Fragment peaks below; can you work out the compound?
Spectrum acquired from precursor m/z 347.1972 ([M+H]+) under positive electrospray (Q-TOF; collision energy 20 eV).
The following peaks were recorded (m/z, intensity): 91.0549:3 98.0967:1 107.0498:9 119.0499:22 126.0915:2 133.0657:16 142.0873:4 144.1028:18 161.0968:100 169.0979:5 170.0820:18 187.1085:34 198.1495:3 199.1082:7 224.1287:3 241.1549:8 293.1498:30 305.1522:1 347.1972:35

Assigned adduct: [M+H]+. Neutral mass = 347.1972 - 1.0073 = 346.1899 Da.
We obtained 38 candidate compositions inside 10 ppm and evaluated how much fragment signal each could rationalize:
C12H26N8O2S -0.1 ppm, 89%
C19H26N2O4 +1.9 ppm, 100%
C13H27N6O3P +4.9 ppm, 100%
C12H23FN8O3 +6.4 ppm, 100%
C15H22N8O2 +9.7 ppm, 93%
Coverage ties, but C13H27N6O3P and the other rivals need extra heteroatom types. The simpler C19H26N2O4 is right (+1.9 ppm; RDBE 8).
Going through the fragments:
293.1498 C15H21N2O4+, loss of C4H6
187.1085 C8H15N2O3+, loss of C11H12O
170.0820 C8H12NO3+, loss of C11H15NO
161.0968 C11H13O+, loss of C8H14N2O3
144.1028 C7H14NO2+, loss of C12H13NO2
133.0657 C9H9O+, loss of C10H18N2O3
119.0499 C8H7O+, loss of C11H20N2O3
Result: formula C19H26N2O4, SMILES CC1CC(C(=O)O)CN(C(=O)NCc2ccccc2OCC2CC2)C1
Stereo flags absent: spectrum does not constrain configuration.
